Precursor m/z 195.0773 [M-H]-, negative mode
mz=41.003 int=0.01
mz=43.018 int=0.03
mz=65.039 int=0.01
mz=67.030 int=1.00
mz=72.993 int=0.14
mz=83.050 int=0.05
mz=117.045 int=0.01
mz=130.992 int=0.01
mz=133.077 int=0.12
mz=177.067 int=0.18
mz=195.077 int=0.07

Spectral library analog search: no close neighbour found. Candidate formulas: C7H14F2N2S (0.0 ppm), C9H12N2O3 (-1.1 ppm). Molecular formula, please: C9H12N2O3. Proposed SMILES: OC(=O)C1CCC(Cn2ccnc2)O1. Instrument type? Orbitrap ID-X. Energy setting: NCE 30%.
